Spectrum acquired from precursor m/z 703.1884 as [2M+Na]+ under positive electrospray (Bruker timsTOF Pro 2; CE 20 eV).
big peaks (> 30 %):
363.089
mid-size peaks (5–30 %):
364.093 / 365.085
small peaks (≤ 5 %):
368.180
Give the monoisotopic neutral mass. 340.0990. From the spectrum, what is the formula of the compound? C16H18ClFN2O3.
